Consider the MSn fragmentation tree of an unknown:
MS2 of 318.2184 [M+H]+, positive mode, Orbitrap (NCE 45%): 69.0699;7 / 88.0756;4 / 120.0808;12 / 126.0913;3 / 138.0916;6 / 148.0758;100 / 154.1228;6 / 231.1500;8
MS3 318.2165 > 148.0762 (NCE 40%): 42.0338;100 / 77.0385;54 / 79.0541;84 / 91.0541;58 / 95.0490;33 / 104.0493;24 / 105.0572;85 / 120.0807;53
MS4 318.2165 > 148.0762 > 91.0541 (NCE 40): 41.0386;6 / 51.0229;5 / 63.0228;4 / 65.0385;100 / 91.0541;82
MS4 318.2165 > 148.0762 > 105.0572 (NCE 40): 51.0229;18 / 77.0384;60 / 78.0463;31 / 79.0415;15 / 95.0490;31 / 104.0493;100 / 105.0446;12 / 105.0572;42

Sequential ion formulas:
C18H28N3O2+ -(C9H18N2O)-> C9H10NO+ -(C2H3NO)-> C7H7+
C18H28N3O2+ -(C9H18N2O)-> C9H10NO+ -(C2H3O)-> C7H7N+
Formula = C18H27N3O2
Smiles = CN(C)c1cccc(C(=O)NCC2(N3CCOCC3)CCC2)c1
